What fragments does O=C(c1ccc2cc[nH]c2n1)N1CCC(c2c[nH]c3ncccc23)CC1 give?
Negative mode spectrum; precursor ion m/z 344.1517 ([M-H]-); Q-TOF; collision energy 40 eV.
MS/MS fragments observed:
116.0373 3
117.0455 18
143.0612 24
172.0515 2
200.1198 57
226.0987 3
316.1573 2
344.1526 100
CCS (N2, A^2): 189.5
